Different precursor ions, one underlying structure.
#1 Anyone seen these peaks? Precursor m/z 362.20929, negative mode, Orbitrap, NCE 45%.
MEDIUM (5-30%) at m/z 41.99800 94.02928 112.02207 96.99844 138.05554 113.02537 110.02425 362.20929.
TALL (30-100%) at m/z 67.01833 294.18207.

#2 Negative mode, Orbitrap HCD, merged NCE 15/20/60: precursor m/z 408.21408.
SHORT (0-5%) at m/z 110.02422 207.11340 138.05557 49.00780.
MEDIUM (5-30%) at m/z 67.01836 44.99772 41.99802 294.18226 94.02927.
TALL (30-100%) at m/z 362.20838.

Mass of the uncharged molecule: 363.2166 from 362.20929 as [M-H]-, 363.2159 from 408.21408 as [M+HCOO]-.
Which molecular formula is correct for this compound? C19H29N3O4. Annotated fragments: from the [M+HCOO]- precursor, 362.20838 C19H28N3O4-, 294.18226 C15H24N3O3-, 94.02927 C5H4NO-, 67.01836 C4H3O-, 41.99802 CNO-. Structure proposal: CC(NC(=O)c1ccoc1)C(=O)NCC1(N2CCOCC2)CCCCC1.
